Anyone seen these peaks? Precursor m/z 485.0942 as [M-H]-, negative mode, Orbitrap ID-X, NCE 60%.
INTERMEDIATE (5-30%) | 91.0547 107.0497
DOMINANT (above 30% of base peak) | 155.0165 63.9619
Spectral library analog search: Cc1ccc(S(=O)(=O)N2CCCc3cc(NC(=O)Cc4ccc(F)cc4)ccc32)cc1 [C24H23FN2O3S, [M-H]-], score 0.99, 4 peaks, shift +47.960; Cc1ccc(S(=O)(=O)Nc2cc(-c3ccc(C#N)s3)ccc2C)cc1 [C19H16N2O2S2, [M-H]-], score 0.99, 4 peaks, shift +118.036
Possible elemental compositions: C24H23ClN2O5S (-0.3 ppm), C17H23FO15 (-1.3 ppm), C11H28Cl2N8O5S2 (+2.8 ppm); 238 CHNOPSFCl formulas within 5 ppm
Deduce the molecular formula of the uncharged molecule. C24H23ClN2O5S
Molecular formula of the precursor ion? C24H22ClN2O5S-
Deduced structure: O=S(=O)(c1ccc(C)cc1)N(CC(=O)Nc1ccc2c(c1)OCCO2)Cc1ccc(Cl)cc1
